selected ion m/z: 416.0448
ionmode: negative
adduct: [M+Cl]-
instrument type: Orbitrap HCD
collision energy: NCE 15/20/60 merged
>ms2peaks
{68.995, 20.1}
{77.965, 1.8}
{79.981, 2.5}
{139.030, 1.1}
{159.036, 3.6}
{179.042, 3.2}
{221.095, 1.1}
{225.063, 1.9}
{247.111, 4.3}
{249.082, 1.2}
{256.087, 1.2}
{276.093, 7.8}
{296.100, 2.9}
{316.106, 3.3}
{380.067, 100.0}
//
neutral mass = 381.0759
precursor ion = C17H14ClF3N3O2S-
fragments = 380.067 C17H13F3N3O2S-; 68.995 CF3-
neutral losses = ClH (hydrogen chloride) to 380.067
formula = C17H14F3N3O2S
rdbe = 11
class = Azoles / Pyrazoles
groups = sulfonamide, benzene ring, pyrazole, trifluoromethyl
smiles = Cc1ccc(-c2cc(C(F)(F)F)nn2-c2ccc(S(N)(=O)=O)cc2)cc1
name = celecoxib
